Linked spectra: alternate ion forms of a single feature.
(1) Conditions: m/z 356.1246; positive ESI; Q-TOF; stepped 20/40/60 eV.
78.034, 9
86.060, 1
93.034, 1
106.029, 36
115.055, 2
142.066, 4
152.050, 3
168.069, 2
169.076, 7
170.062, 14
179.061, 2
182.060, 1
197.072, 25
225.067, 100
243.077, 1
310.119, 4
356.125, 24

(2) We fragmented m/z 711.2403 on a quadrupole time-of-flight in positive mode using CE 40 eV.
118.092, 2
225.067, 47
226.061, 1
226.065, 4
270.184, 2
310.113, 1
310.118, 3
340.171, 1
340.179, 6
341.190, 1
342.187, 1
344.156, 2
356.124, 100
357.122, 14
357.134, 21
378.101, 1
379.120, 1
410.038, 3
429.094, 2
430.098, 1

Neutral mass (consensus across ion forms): 355.1173 from 356.1246 as [M+H]+, 355.1165 from 711.2403 as [2M+H]+
- Formula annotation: C18H17N3O5
- Fragment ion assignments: from the [2M+H]+ precursor, 356.124 C18H18N3O5+; 310.118 C17H16N3O3+; 225.067 C13H9N2O2+
- Please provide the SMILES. c1ccc(C(=O)N2CCOC(C(=O)O)C2)cc1NC(=O)c1cccnc1
